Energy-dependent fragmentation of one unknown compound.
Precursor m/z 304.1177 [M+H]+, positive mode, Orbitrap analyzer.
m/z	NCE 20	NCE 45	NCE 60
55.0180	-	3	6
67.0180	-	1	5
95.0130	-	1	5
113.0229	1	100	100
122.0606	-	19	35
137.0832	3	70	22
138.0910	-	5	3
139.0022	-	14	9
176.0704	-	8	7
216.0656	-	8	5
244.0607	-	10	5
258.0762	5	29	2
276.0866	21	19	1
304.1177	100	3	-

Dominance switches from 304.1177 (C16H18NO5+) to 113.0229 (C5H5O3+) across the collision energy range.
fragments	276.0866 C14H14NO5+, 258.0762 C14H12NO4+, 244.0607 C13H10NO4+, 139.0022 C6H3O4+, 137.0832 C8H11NO+, 122.0606 C7H8NO+, 113.0229 C5H5O3+
formula	C16H17NO5
smiles	c1c(C(=O)Nc2cc(C)ccc2OC)occ(OCC)c1=O
